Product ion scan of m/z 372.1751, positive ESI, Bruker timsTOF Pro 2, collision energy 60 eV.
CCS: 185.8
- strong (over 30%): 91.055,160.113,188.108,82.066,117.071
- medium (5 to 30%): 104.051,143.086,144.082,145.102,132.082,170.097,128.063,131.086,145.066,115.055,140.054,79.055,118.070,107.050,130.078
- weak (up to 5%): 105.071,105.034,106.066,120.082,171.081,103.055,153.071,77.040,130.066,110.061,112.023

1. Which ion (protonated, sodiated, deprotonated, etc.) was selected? [M+H]+
2. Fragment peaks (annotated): 188.108 C12H14NO+, 160.113 C11H14N+, 117.071 C9H9+, 91.055 C7H7+, 82.066 C5H8N+
3. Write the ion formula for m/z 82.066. C5H8N+
4. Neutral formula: C20H25N3O2S
5. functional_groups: amide; lactam; benzene ring; thiazole
6. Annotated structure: CCC(NC(=O)C(c1ccccc1)N1CCCCC1=O)c1nc(C)cs1
